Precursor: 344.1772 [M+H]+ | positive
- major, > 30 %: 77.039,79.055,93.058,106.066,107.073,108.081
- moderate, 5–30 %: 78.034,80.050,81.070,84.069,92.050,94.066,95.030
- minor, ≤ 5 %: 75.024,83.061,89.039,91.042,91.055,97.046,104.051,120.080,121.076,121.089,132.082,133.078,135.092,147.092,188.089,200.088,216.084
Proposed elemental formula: C19H22FN3O2. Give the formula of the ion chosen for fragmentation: C19H23FN3O2+. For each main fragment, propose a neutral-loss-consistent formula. 108.081 C7H10N+; 106.066 C7H8N+; 77.039 C6H5+. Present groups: amide, tertiary amine, benzene ring, pyridine, piperazine, aryl fluoride. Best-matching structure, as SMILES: Cc1cncc(CN2CCN(C(=O)COc3ccc(F)cc3)CC2)c1. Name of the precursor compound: 2-(4-fluorophenoxy)-1-{4-[(5-methylpyridin-3-yl)methyl]piperazin-1-yl}ethan-1-one. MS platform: Bruker timsTOF Pro 2. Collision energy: 60 eV. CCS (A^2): 182.6.
